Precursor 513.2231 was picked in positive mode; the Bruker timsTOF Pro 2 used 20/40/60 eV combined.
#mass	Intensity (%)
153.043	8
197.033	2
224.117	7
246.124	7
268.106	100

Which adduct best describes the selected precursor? [2M+Na]+. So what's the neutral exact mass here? 245.1164. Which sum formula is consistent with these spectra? C13H15N3O2. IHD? 8. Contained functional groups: carboxylic acid, tertiary amine, pyridine, pyrrolidine, imidazole. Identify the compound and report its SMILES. C1CCN(Cc2cn3cccc(C(=O)O)c3n2)C1.
